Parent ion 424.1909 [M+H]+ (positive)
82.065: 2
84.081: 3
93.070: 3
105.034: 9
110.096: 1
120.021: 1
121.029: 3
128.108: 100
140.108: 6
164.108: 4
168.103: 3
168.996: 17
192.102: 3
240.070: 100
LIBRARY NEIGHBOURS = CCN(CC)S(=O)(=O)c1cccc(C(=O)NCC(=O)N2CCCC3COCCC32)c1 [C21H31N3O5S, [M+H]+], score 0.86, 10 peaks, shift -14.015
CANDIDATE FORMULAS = C20H29N3O5S (+2.0 ppm), C20H30ClN5OS (-5.5 ppm), C17H25N7O6 (-7.1 ppm), C15H33Cl2F2N5S (+8.1 ppm); 129 CHNOPSFCl formulas within 10 ppm
FORMULA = C20H29N3O5S
FRAGMENTS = 240.070 C11H14NO3S+, 168.996 C7H5O3S+, 168.103 C9H14NO2+, 140.108 C8H14NO+, 128.108 C7H14NO+, 121.029 C7H5O2+, 105.034 C7H5O+
SMILES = O=C(NCC(=O)N1C2CCC1CC(O)C2)c1cccc(S(=O)(=O)N(CC)CC)c1
INSTRUMENT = Bruker timsTOF Pro 2
COLLISION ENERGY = 40 eV
CCS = 212.0
